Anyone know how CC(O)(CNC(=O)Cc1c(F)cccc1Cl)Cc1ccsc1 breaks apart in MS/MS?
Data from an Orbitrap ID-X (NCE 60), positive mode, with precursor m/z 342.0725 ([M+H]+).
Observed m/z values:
large [30-100%] | 97.0102 [C5H5S+]; 137.0416 [C8H9S+]
medium [5-30%] | 58.9947; 70.0648 [C4H8N+]; 103.0538; 135.0259 [C8H7S+]; 143.0055 [C7H5ClF+]
small [0-5%] | 44.9792; 91.0539 [C7H7+]; 93.0695; 104.0616
